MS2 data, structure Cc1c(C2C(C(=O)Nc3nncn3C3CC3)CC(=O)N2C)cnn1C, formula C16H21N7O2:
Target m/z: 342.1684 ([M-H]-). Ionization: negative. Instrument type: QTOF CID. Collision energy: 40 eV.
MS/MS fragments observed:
83.0361 36 C2H3N4-
112.0430 2
123.0677 28 C5H7N4-
204.0651 6
218.0919 2
260.1160 100
302.1385 13 C13H16N7O2-
342.1685 14 C16H20N7O2-
CCS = 184.3
